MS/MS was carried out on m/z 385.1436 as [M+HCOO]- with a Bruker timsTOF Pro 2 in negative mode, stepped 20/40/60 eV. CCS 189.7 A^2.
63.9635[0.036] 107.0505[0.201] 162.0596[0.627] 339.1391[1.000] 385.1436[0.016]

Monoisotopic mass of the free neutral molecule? 340.1457
Which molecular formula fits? C16H24N2O4S
Peak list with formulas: 339.1391 C16H23N2O4S-; 162.0596 C6H12NO2S-; 107.0505 C7H7O-; 63.9635 O2S-
Enter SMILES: N1(C(=O)NCCOc2cccc(C)c2)CCC(C)S(=O)(=O)CC1
